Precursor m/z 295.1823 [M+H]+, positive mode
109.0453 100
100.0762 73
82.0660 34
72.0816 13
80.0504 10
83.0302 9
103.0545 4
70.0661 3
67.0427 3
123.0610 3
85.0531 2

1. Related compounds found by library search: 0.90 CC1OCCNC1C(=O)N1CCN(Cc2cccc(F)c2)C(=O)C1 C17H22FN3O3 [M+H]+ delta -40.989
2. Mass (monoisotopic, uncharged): 294.1744
3. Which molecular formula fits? C16H23FN2O2
4. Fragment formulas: 109.0453 C7H6F+; 103.0545 C8H7+; 100.0762 C5H10NO+; 82.0660 C5H8N+; 72.0816 C4H10N+; 70.0661 C4H8N+; 67.0427 C4H5N+
5. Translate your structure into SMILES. CC1OCCNC1C(=O)NCC(C)(C)c1ccccc1F
6. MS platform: Bruker timsTOF Pro 2
7. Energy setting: 60 eV
8. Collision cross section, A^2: 166.9
